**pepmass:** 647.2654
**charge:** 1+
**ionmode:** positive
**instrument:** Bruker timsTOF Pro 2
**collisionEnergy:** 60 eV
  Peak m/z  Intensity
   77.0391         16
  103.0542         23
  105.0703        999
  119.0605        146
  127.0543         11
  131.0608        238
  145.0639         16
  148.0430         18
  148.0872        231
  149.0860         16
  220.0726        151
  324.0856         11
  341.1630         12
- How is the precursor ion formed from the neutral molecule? [2M+H]+
- Determine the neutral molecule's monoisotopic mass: 323.1270
- Top-ranked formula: C18H17N3O3
- The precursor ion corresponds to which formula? C36H35N6O6+
- Tentative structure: CC(NC(=O)Cn1c(-c2ccccc2)noc1=O)c1ccccc1
